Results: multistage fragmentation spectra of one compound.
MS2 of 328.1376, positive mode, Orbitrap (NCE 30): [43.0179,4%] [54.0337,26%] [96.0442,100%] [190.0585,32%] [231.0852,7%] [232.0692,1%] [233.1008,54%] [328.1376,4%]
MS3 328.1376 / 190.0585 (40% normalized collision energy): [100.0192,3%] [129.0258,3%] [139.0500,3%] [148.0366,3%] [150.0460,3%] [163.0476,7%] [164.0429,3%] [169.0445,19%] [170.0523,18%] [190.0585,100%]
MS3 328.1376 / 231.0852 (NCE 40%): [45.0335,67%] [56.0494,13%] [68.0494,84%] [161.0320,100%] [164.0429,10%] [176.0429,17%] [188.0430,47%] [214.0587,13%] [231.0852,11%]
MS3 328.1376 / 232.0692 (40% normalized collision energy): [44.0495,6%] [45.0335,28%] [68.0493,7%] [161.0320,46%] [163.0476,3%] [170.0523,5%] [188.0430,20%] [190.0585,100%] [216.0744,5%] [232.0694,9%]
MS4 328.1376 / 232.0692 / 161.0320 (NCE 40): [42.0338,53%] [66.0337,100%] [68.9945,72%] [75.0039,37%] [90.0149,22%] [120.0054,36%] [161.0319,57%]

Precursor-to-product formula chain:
C14H17F3N5O+, minus C7H10N2O gives C7H7F3N3+
C14H17F3N5O+, minus C5H7NO gives C9H10F3N4+
Adduct: [M+H]+
Formula: C14H16F3N5O
Smiles: Cc1oncc1CN1CCN(c2nccc(C(F)(F)F)n2)CC1
